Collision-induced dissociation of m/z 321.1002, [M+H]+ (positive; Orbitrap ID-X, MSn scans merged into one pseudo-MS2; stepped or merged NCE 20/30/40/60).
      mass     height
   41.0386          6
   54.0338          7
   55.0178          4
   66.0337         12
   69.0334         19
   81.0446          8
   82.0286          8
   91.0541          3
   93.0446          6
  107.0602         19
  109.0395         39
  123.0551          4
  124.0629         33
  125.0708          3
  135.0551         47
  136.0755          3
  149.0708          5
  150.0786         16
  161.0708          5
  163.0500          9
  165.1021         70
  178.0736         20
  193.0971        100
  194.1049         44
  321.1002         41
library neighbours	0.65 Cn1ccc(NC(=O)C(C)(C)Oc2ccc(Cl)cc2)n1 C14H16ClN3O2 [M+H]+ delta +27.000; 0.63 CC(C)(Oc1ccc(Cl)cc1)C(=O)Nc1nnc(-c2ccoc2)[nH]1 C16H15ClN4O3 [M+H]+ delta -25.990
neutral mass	320.0928
candidate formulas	C16H17ClN2O3 (+0.5 ppm), C13H21Cl2F3O (+2.4 ppm), C10H18F2O9 (+3.2 ppm); 34 CHNOPSFCl formulas within 5 ppm
formula	C16H17ClN2O3
precursor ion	C16H18ClN2O3+
rdbe	9
smiles	N(C(=O)C(C)(C)Oc1ccc(Cl)cc1)c1ccc(OC)nc1
